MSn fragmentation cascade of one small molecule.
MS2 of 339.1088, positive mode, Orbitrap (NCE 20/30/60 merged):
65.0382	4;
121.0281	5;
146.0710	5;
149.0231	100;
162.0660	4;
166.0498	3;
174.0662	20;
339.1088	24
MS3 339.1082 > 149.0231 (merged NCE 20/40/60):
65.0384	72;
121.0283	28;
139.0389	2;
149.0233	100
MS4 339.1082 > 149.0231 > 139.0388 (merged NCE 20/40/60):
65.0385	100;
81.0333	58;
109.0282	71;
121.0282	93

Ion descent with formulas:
C17H15N4O4+ -(C9H10N4O)-> C8H5O3+
Adduct	[M+H]+
Formula	C17H14N4O4
Name	7-(1,3-benzodioxol-5-ylcarbonyl)-5,6,7,8-tetrahydropyrazolo[1,5-a]pyrido[4,3-d]pyrimidin-9(1H)-one
Smiles	c1c(C(=O)N2CCc3nc4cc[nH]n4c(=O)c3C2)ccc2c1OCO2
